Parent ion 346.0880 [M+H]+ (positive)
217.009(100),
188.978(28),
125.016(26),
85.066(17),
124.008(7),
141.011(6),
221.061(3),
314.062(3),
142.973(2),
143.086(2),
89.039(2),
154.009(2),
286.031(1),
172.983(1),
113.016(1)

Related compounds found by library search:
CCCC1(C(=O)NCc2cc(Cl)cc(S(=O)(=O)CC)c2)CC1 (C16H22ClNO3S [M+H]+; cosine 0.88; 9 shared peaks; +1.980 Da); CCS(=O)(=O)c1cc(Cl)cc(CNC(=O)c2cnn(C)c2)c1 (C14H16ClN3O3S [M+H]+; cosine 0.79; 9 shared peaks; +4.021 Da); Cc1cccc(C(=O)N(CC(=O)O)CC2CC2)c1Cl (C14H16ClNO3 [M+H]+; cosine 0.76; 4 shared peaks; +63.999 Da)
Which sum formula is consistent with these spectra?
C15H20ClNO4S
Product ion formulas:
217.009 C9H10ClO2S+; 188.978 C7H6ClO2S+; 125.016 C7H6Cl+; 85.066 C5H9O+
Rings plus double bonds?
6
2D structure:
CCS(=O)(=O)c1cc(Cl)cc(CNC(=O)C2(OC)CCC2)c1
Instrument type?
Bruker timsTOF Pro 2
CE:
40 eV
CCS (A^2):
184.1
